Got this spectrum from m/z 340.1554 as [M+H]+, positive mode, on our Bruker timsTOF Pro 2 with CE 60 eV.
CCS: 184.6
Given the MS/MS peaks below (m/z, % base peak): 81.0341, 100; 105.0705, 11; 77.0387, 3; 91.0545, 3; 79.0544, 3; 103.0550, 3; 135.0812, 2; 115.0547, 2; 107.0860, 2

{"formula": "C20H21NO4", "name": "2-(3,4-dimethylphenoxy)-N,N-bis[(furan-2-yl)methyl]acetamide", "smiles": "Cc1ccc(OCC(=O)N(Cc2ccco2)Cc2ccco2)cc1C"}
